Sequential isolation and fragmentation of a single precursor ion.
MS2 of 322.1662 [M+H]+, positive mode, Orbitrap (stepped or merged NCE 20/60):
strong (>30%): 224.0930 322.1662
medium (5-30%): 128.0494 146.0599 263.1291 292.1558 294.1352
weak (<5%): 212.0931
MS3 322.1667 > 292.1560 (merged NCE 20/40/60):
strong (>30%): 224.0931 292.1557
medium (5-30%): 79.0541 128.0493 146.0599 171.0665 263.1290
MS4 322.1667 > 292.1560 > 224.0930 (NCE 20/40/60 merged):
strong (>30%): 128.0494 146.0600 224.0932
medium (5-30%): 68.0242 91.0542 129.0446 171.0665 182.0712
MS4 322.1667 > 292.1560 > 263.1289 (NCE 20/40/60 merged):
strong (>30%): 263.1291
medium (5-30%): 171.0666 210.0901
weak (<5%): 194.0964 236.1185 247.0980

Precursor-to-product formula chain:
C18H20N5O+ -(CH2O)-> C17H18N5+ -(C5H8)-> C12H10N5+
C18H20N5O+ -(CH2O)-> C17H18N5+ -(CH3N)-> C16H15N4+
Q: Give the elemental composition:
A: C18H19N5O
Q: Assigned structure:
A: C1CN(c2cc(-c3ccccc3)nc3ncnn23)CCC12CCO2
